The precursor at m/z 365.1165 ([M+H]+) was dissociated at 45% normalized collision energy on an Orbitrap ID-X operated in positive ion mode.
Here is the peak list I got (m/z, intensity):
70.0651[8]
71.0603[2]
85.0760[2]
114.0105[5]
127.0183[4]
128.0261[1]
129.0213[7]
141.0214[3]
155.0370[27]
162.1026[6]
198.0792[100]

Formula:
C17H18ClFN4O2
Proposed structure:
COc1ccc(NC(=O)N2CCN(c3ccncc3Cl)CC2)cc1F
